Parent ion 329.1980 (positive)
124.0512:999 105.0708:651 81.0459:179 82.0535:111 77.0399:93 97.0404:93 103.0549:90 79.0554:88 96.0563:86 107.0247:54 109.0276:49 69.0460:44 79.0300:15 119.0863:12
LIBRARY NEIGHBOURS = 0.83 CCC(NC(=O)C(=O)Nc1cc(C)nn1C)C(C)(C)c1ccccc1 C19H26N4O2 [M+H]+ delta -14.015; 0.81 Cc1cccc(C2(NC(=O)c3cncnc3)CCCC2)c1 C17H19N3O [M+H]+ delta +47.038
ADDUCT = [M+H]+
NEUTRAL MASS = 328.1899
FORMULA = C18H24N4O2
DIAGNOSTIC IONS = 77.0399 = phenyl
SMILES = c1(C)ccccc1C(CC(C)C)NC(=O)C(=O)Nc1cnn(C)c1
INSTRUMENT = Bruker timsTOF Pro 2
COLLISION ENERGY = 60 eV
CCS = 198.4
